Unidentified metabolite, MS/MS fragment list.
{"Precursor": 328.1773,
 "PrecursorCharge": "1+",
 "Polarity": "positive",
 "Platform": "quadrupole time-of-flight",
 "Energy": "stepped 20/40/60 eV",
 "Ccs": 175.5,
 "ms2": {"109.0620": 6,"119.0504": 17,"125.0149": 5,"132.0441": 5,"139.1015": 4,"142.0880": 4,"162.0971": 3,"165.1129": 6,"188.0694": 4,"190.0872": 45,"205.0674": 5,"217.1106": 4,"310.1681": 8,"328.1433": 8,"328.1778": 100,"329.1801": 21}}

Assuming [M+H]+, subtracting the adduct gives 328.1773 - 1.0073 = 327.1700 Da for the neutral.
Got 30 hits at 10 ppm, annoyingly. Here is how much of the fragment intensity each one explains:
C17H21N5O2 +1.5 ppm, 74%
C14H22FN5O3 -2.0 ppm, 69%
C15H26N3O3P -3.5 ppm, 69%
C14H25N5O2S -8.8 ppm, 64%
C17H26FNO2S +9.8 ppm, 69%
Result: C17H21N5O2 explains the most MS/MS signal at +1.5 ppm, RDBE 10.
Interpretation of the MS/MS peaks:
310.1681 C17H20N5O+, loss of water (H2O)
217.1106 C11H13N4O+, loss of C6H9NO
190.0872 C11H12NO2+, loss of C6H10N4
132.0441 C8H6NO+, loss of C9H16N4O
119.0504 C8H7O+, loss of C9H15N5O
Substructures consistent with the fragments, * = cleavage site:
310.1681 *CC(=O)N(CCNc1ccnc(N(C)C)n1)Cc1ccccc1*
190.0872 *CCN1Cc2ccccc2OCC1=O
119.0504 *COc1ccccc1C*
Assigned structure CN(C)c1nccc(NCCN2Cc3ccccc3OCC2=O)n1; molecular formula C17H21N5O2.
